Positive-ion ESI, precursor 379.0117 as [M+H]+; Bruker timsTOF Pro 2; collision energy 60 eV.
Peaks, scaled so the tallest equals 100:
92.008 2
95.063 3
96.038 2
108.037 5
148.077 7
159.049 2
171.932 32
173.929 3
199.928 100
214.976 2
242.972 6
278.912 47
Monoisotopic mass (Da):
378.0049
Parent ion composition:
C13H17BrFN2O3S+
Can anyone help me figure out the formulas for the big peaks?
278.912 C8H5BrFO3S+; 199.928 C7H2BrFO+; 171.932 C6H2BrF+
Q: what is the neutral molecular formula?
C13H16BrFN2O3S
Rings/DBs:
6
Please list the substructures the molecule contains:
amide, secondary amine, benzene ring, piperazine, aryl fluoride, aryl bromide
Structure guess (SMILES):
CC1CN(C(=O)c2cc(Br)cc(S(C)(=O)=O)c2F)CCN1
State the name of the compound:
1-(5-bromo-2-fluoro-3-methanesulfonylbenzoyl)-3-methylpiperazine
